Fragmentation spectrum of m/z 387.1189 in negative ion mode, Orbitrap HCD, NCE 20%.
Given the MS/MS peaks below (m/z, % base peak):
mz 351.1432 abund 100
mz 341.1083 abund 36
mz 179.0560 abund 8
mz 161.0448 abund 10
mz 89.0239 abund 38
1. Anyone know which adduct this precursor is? [M+Cl]-
2. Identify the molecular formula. C17H19F3N4O
3. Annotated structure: C1CCC(NC(=O)c2cc(-c3cccnc3)nn2C)(C(F)(F)F)CC1
